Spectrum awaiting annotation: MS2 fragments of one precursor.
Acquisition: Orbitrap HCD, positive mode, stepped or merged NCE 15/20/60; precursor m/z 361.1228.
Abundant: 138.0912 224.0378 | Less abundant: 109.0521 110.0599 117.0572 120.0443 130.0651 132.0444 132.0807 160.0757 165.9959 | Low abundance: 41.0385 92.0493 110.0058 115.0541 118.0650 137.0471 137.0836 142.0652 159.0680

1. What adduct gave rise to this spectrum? [M+H]+
2. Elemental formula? C18H20N2O4S
3. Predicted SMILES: CCOc1ccccc1NC(=O)c1ccccc1NS(=O)(=O)C1CC1
